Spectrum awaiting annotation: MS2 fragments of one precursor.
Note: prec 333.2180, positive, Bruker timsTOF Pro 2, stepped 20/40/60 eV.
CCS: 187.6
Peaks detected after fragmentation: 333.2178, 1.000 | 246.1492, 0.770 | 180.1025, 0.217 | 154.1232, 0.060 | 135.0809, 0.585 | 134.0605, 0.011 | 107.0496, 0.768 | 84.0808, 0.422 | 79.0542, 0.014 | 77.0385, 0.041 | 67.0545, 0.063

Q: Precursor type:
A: [M+H]+
Q: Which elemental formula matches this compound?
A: C19H28N2O3
Q: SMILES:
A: c1cc(CC(=O)NC2CCCC2N2CCC(O)C2)ccc1OCC
Q: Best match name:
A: 2-(4-ethoxyphenyl)-N-[(1R,2S)-2-(3-hydroxypyrrolidin-1-yl)cyclopentyl]acetamide
